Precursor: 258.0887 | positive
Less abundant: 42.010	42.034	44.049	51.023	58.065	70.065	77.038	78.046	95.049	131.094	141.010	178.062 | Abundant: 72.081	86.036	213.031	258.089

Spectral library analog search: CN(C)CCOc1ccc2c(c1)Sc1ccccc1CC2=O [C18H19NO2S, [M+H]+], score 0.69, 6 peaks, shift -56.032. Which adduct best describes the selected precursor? [M+H]+. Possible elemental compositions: C10H18ClF2NS (-0.9 ppm), C11H16NO4P (-1.1 ppm), C12H16ClNO3 (-1.7 ppm); 9 CHNOPSFCl formulas within 5 ppm. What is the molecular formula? C12H16ClNO3. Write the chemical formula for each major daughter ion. 213.031 C10H10ClO3+, 141.010 C7H6ClO+, 95.049 C6H7O+, 86.036 C4H6O2+, 77.038 C6H5+, 72.081 C4H10N+, 44.049 C2H6N+, 42.010 C2H2O+. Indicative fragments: 77.038 = phenyl, 58.065 = dimethyliminium. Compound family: Benzene and substituted derivatives / Phenoxyacetic acid derivatives. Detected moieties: ester; tertiary amine; benzene ring; aryl chloride. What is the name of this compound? meclofenoxate. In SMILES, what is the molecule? CN(C)CCOC(=O)COc1ccc(Cl)cc1. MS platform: Orbitrap ID-X, MSn scans merged into one pseudo-MS2. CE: NCE 20/30/40/60 merged.
